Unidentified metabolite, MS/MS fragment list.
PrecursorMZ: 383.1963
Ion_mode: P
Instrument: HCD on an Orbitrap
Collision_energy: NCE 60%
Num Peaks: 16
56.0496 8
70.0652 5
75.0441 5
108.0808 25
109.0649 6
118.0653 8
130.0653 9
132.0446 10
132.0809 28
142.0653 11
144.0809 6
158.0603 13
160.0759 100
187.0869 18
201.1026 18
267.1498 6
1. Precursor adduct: [M+H]+
2. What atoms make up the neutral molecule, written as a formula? C22H26N2O4
3. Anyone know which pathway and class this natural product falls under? Alkaloids > Tryptophan alkaloids
4. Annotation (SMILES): C=CC1CN2CCC3(C(=O)Nc4ccccc43)C2CC1C(=COC)C(=O)OC
5. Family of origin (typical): Rubiaceae
